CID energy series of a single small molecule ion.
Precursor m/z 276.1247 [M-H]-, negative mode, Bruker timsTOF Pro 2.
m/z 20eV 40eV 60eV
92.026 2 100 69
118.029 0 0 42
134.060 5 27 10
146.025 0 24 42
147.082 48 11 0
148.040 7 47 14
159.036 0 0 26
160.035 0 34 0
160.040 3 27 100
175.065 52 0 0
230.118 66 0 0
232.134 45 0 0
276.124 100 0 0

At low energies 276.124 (C15H18NO4-) dominates the spectrum; 160.040 (C9H6NO2-) does so at high energies.
Annotated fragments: 232.134 C14H18NO2-, 230.118 C14H16NO2-, 175.065 C10H9NO2-, 160.040 C9H6NO2-, 148.040 C8H6NO2-, 147.082 C10H11O-, 146.025 C8H4NO2-, 134.060 C8H8NO-
Write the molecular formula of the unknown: C15H19NO4
Report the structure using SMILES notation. c1cc(OCC2CC2)ccc1C(=O)N(C)C(C)C(=O)O
What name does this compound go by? 2-{1-[4-(cyclopropylmethoxy)phenyl]-N-methylformamido}propanoic acid
